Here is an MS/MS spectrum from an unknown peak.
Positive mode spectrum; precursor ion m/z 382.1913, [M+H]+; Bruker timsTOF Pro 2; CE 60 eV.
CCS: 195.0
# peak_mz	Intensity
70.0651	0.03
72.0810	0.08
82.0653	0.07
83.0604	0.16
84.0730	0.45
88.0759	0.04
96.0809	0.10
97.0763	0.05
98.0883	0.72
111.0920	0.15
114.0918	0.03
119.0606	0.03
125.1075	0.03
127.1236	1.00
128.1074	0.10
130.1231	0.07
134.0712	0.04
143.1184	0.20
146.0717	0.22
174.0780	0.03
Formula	C17H27N5O3S
Groups	methoxy; tertiary amine; sulfonamide; pyridine; piperazine; pyrazole
Smiles	CCC1CN(S(=O)(=O)c2cnc3c(c2)c(C)nn3C)CCN1CCOC
